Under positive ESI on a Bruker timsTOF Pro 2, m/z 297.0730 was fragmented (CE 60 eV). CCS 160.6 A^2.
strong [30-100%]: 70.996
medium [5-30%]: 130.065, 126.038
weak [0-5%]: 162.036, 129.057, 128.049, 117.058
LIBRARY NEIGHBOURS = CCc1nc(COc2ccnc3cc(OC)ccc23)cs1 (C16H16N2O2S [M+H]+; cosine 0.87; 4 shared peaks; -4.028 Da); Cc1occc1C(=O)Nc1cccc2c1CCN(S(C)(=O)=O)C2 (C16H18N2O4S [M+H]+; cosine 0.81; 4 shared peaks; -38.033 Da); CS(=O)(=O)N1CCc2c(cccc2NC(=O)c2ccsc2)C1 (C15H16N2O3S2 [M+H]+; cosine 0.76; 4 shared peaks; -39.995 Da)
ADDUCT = [M+H]+
FORMULA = C13H16N2O2S2
PRECURSOR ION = C13H17N2O2S2+
FRAGMENTS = 126.038 C6H8NS+
SMILES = N(Cc1csc(CC)n1)c1ccccc1S(C)(=O)=O
